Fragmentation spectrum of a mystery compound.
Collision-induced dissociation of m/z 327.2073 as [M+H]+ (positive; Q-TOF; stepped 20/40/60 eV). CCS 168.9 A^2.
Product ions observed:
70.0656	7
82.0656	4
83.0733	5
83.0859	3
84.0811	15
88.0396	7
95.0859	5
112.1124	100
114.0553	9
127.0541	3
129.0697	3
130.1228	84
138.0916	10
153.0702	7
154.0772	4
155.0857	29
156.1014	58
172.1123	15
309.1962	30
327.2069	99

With [M+H]+ as the ion type, we get M = 327.2073 - 1.0073 = 326.2000.
Only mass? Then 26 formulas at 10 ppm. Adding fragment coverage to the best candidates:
C11H28FN6O2P +1.5 ppm, 95%
C20H26N2O2 +1.8 ppm, 100%
C10H24F2N8O2 +3.1 ppm, 96%
C13H23FN8O +6.6 ppm, 86%
Most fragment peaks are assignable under C20H26N2O2, so it is kept (+1.8 ppm, RDBE 9).
The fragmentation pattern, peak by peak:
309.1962 C20H25N2O+, loss of water (H2O)
172.1123 C12H14N+, loss of C8H13NO2
156.1014 C8H14NO2+, loss of C12H13N
155.0857 C12H11+, loss of C8H16N2O2
138.0916 C8H12NO+, loss of C12H15NO
130.1228 C7H16NO+, loss of C13H11NO
114.0553 C5H8NO2+, loss of C15H19N
112.1124 C7H14N+, loss of C13H13NO2
84.0811 C5H10N+, loss of C15H17NO2; tetrahydropyridinium (piperidine type)
Substructures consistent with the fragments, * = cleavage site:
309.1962 *C(C)C1CCCN(C(=O)NCCc2ccc3ccccc3c2)C1
172.1123 *NCCc1ccc2ccccc2c1
156.1014 *C(=O)N1CCCC(C(C)O)C1
155.0857 *CCc1ccc2ccccc2c1
Hit: 3-(1-hydroxyethyl)-N-[2-(naphthalen-2-yl)ethyl]piperidine-1-carboxamide, C20H26N2O2, CC(O)C1CCCN(C(=O)NCCc2ccc3ccccc3c2)C1
